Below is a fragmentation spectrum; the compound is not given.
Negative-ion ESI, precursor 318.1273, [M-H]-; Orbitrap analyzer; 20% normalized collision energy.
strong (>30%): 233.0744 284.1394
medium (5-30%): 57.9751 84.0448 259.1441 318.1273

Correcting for [M-H]-, the parent compound comes out at 318.1273 + 1.0073 = 319.1346 Da.
There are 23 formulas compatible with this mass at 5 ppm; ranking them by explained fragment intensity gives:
C16H21N3O2S -2.7 ppm, 100%
C8H23ClFN7OS -3.6 ppm, 100%
C11H22ClN7S -0.1 ppm, 97%
C9H18FN9OS +2.1 ppm, 56%
Result: C16H21N3O2S (-2.7 ppm, RDBE 8). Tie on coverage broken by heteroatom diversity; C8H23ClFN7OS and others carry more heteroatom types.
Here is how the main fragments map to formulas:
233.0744 C12H13N2OS-, loss of C4H7NO
84.0448 C4H6NO-, loss of C12H14N2OS
57.9751 CNS-, loss of C15H20N2O2
These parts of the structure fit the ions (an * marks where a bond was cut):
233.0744 *C(=S)Nc1ccc(NC(=O)CC(C)C)cc1
84.0448 *NC(=O)C1CC1
Hence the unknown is CC(C)CC(=O)Nc1ccc(NC(=S)NC(=O)C2CC2)cc1, corresponding to C16H21N3O2S.
